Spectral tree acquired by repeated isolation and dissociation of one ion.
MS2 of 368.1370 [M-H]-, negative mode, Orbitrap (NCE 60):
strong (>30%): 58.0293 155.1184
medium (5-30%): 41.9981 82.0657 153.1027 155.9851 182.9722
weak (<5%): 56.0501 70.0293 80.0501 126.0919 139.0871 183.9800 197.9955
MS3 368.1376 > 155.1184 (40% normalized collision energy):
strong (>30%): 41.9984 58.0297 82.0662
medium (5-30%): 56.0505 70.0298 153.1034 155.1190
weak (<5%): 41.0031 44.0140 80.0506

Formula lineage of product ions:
C17H23ClN3O4- -(C9H8ClNO3)-> C8H15N2O-
formula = C17H24ClN3O4
smiles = COc1cc(NC(=O)N2CCCC(CNC(C)=O)C2)c(OC)cc1Cl
